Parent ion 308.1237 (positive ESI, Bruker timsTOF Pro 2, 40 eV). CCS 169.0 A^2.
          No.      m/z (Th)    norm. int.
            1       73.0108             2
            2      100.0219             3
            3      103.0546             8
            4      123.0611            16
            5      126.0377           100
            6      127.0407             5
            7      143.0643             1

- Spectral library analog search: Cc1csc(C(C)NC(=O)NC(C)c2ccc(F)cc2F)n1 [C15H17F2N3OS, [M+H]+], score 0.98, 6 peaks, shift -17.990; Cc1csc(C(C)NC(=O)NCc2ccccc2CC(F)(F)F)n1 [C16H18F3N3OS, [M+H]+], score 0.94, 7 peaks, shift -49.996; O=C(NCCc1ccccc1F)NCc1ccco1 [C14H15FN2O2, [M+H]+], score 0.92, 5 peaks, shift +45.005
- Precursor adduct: [M+H]+
- Which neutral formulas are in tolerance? C10H21F3NO4P (+1.3 ppm), C15H18FN3OS (+3.1 ppm), C9H21Cl2F2N5 (+7.2 ppm), C10H18F5N3S (+7.4 ppm); 37 CHNOPSFCl formulas within 10 ppm
- Neutral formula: C15H18FN3OS
- Product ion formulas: 126.0377 C6H8NS+; 123.0611 C8H8F+; 103.0546 C8H7+
- m/z 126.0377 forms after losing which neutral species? C9H11FN2O
- Proposed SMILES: Cc1csc(C(C)NC(=O)NC(C)c2ccc(F)cc2)n1
